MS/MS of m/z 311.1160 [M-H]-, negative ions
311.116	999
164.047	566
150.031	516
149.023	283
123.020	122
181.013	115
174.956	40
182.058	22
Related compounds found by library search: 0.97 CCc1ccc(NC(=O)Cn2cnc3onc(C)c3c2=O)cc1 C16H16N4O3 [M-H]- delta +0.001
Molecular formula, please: C16H16N4O3
What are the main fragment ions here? 164.047 C7H6N3O2-; 150.031 C6H4N3O2-; 149.023 C6H3N3O2-
Which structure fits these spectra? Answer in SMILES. Cc1cccc(C)c1NC(=O)Cn1cnc2onc(C)c2c1=O
Proper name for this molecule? N-(2,6-DIMETHYLPHENYL)-2-{3-METHYL-4-OXO-4H,5H-[1,2]OXAZOLO[5,4-D]PYRIMIDIN-5-YL}ACETAMIDE
MS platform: Orbitrap ID-X
Energy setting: 20% (normalized)
